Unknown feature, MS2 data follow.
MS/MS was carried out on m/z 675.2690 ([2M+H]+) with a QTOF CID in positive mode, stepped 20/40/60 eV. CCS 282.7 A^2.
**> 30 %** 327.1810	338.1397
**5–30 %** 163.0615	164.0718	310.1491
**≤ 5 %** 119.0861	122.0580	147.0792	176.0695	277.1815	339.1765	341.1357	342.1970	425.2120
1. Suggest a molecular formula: C20H19NO4
2. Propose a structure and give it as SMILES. O=C1CCc2cc(OC(=O)COc3ccc4c(c3)CCC4)ccc2N1
